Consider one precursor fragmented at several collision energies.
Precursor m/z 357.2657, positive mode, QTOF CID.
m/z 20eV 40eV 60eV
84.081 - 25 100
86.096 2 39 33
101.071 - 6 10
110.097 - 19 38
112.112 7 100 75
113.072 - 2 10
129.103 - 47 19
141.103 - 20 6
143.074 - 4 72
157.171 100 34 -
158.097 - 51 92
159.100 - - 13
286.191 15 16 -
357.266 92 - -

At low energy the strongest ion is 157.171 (C9H21N2+), but at high energy 84.081 (C5H10N+) outgrows it.
adduct: [M+H]+
formula: C21H32N4O
smiles: C1CCN(CCCN(CC)C(=O)NCCc2c[nH]c3cc(C)ccc23)C1
